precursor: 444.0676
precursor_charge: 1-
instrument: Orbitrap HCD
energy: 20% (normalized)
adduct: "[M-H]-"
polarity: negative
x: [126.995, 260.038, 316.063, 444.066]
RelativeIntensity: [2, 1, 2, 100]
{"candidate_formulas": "C22H20ClNO5S (-0.4 ppm), C11H16ClF3N9O3P (-1.3 ppm), C21H9F2N7O3 (+3.1 ppm); 156 CHNOPSFCl formulas within 5 ppm", "formula": "C22H20ClNO5S", "smiles": "O=S(=O)(Nc1cccc(C2OCC(COc3ccc(Cl)cc3)O2)c1)c1ccccc1"}
